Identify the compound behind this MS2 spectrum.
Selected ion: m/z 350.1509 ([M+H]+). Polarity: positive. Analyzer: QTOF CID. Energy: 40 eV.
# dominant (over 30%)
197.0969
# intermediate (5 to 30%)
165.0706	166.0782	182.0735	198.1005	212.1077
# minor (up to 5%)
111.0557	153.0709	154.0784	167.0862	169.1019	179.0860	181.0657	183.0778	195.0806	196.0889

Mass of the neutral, [M+H]+ basis: 350.1509 - 1.0073 = 349.1436 Da
We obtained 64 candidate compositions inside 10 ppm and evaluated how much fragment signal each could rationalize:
C17H20FN3O4 -0.5 ppm, 99%
C11H21FN7O3P +2.5 ppm, 100%
C20H19N3O3 +2.8 ppm, 98%
Fragment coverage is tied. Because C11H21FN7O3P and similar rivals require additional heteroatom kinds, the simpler C20H19N3O3 is chosen (+2.8 ppm; RDBE 13).
Product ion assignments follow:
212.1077 C14H14NO+, loss of C6H6N2O2
197.0969 C14H13O+, loss of C6H7N3O2
182.0735 C11H8N3+, loss of C9H12O3
167.0862 C13H11+, loss of C7H9N3O3
166.0782 C13H10+, loss of C7H10N3O3
165.0706 C13H9+, loss of C7H11N3O3
154.0784 C12H10+, loss of C8H10N3O3
Pieces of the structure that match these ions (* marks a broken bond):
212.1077 *NC(c1ccccc1)c1ccc(OC)cc1
197.0969 *C(c1ccccc1)c1ccc(OC)cc1
167.0862 *c1ccc(C(*)c2ccccc2)cc1
166.0782 *c1ccc(C(*)c2ccccc2)cc1
So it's COc1ccc(C(NC(=O)c2ccc(=O)n(C)n2)c2ccccc2)cc1, which fits C20H19N3O3.
